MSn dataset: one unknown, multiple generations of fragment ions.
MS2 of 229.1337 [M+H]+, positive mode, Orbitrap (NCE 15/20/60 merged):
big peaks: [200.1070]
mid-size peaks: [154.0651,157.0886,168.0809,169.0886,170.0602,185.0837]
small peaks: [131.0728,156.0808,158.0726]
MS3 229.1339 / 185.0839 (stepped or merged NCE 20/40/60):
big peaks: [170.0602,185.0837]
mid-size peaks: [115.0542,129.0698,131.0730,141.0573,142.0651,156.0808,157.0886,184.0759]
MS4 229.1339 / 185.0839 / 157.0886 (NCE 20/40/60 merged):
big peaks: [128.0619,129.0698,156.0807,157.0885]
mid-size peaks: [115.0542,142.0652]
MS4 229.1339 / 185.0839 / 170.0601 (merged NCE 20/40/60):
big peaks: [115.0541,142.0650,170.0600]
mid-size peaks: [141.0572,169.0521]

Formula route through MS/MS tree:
C14H17N2O+, minus C2H6N gives C12H11NO+, minus CO gives C11H11N+
C14H17N2O+, minus C2H6N gives C12H11NO+, minus CH3 gives C11H8NO+
Question: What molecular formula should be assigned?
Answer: C14H16N2O
Question: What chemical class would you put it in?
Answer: Indoles and derivatives / Indoles
Question: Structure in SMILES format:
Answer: COc1ccc2[nH]cc(C3=CCNCC3)c2c1
